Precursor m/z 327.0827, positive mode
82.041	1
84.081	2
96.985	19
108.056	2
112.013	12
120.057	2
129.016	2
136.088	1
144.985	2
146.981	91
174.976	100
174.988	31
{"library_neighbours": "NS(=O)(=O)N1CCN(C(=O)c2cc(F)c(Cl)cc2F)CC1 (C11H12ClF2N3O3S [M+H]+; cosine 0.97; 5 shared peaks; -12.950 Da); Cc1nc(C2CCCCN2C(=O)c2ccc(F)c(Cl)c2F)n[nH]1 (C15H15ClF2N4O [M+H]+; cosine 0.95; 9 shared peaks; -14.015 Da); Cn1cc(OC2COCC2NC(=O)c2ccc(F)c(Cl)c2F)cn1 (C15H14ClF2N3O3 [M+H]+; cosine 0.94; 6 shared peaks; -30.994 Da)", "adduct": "[M+H]+", "formula": "C14H13ClF2N4O", "fragments": "174.976 C7H2ClF2O+, 146.981 C6H2ClF2+, 112.013 C6H2F2+", "smiles": "O=C(c1ccc(F)c(Cl)c1F)N1CCCCC1c1nc[nH]n1", "instrument": "Bruker timsTOF Pro 2", "collision_energy": "60 eV", "ccs": "170.6"}
